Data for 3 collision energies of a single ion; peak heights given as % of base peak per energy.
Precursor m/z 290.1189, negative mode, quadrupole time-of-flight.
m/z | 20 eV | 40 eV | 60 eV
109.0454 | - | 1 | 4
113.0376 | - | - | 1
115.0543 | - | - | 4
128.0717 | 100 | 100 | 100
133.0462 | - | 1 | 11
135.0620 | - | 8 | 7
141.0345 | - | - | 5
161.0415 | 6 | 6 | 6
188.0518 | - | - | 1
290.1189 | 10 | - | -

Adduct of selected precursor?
[M-H]-
Determine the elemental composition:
C16H18FNO3
Elucidated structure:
O=C(O)C1CCN(C(=O)CC=Cc2cccc(F)c2)CC1
